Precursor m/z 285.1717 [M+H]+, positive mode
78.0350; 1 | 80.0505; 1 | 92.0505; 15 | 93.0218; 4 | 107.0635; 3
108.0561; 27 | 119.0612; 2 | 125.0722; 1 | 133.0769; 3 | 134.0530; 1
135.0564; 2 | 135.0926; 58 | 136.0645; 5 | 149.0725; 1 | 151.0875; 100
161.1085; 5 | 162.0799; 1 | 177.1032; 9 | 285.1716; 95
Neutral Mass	284.1637
Formula	C16H20N4O
Fragments	177.1032 C10H13N2O+; 161.1085 C10H13N2+; 151.0875 C8H11N2O+; 136.0645 C7H8N2O+; 135.0926 C8H11N2+; 133.0769 C8H9N2+; 92.0505 C6H6N+
Smiles	COc1ccnc(N2CCN(c3cccc(C)n3)CC2)c1
Instrument	Bruker timsTOF Pro 2
Collision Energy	20/40/60 eV combined
Ccs	169.7
